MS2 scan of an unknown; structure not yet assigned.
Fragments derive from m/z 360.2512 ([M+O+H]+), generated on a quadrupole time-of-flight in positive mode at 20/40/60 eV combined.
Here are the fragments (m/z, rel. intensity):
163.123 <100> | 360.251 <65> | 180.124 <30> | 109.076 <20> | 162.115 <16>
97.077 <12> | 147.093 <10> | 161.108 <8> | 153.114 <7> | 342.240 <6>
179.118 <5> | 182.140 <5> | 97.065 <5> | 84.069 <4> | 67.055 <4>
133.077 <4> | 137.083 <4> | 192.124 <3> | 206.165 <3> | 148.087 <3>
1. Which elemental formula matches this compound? C18H29N7
2. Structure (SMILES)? Cc1nc(CN2CCN(Cc3cn(C)nc3C3CCCC3)CC2)n[nH]1
